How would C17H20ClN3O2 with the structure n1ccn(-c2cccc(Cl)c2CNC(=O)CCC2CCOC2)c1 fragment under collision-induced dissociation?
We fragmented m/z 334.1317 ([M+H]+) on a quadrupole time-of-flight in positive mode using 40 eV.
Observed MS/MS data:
msms = [
    (81.071, 5.7, "C6H9+"),
    (83.050, 12.4, "C5H7O+"),
    (155.062, 2.7),
    (156.069, 98.8),
    (164.027, 32.7, "C9H7ClN+"),
    (179.038, 2.6, "C9H8ClN2+"),
    (191.038, 100.0, "C10H8ClN2+"),
    (208.065, 89.2, "C10H11ClN3+"),
    (244.064, 3.6, "C13H11ClN3+"),
    (304.122, 2.2, "C16H19ClN3O+"),
    (316.122, 7.9, "C17H19ClN3O+"),
    (334.132, 11.6, "C17H21ClN3O2+")
]
Collision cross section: 170.8
